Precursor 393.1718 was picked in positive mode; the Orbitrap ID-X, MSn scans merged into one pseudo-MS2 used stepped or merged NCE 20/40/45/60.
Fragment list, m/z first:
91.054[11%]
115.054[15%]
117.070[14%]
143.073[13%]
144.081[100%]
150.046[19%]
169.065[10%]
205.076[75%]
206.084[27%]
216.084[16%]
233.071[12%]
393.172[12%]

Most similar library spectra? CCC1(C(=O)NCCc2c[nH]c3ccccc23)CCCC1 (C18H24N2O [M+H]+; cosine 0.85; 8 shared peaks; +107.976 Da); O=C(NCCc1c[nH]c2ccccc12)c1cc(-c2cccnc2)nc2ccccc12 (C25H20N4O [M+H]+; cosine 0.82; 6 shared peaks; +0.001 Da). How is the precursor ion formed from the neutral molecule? [M+H]+. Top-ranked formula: C25H20N4O. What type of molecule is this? Quinoline carboxamides. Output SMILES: O=C(NCCc1c[nH]c2ccccc12)c1cc(-c2ccncc2)nc2ccccc12.
